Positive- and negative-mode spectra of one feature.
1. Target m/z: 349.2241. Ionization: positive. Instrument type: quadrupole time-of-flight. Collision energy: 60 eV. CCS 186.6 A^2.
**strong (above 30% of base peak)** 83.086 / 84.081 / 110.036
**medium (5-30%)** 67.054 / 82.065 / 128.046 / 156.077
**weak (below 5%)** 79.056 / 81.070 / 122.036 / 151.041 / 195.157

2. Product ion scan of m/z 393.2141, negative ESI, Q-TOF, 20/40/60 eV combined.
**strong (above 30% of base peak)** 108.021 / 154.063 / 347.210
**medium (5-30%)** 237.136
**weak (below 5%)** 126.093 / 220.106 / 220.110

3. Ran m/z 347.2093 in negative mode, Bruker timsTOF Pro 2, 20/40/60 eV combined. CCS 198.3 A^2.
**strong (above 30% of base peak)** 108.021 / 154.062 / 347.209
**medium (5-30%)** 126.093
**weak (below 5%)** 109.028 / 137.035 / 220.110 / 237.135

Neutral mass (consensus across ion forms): 348.2168 from 349.2241 as [M+H]+; 348.2159 from 393.2141 as [M+HCOO]-; 348.2166 from 347.2093 as [M-H]-
Formula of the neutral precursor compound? C18H28N4O3
MS2 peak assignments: from the [M-H]- precursor, 237.135 C11H17N4O2-, 220.110 C11H14N3O2-, 154.062 C6H8N3O2-, 126.093 C7H12NO-, 108.021 C4H2N3O-
Write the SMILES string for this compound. O=C(CC1CCCC1)N1CCC(n2[nH]cc(C(=O)OCC)c2=N)CC1
